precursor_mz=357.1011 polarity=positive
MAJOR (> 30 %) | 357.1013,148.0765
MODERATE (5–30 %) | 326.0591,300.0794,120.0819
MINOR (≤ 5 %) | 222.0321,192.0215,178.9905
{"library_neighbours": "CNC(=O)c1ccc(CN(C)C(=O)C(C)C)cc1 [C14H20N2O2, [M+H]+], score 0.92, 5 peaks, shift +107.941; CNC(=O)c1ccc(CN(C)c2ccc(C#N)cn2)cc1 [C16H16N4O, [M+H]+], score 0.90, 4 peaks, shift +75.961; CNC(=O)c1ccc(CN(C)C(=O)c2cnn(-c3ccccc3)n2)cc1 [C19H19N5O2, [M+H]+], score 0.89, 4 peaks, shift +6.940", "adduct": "[M+H]+", "neutral_mass": "356.0928", "formula": "C19H17ClN2O3", "precursor_ion": "C19H18ClN2O3+", "neutral_losses": "CH5N (methylamine) to 326.0591", "smiles": "CNC(=O)c1ccc(CN(C)C(=O)c2cc3cc(Cl)ccc3o2)cc1", "instrument": "Bruker timsTOF Pro 2", "collision_energy": "20 eV", "ccs": "192.7"}
